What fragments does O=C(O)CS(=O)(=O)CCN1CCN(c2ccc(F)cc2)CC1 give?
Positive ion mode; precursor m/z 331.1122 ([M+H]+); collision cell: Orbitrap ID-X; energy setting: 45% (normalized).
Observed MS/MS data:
strong (>30%): 70.0647 84.0803 138.0711 150.0712 178.0902 193.1136
medium (5-30%): 122.0397 150.0581 180.1057 181.1136 194.0483 207.1294
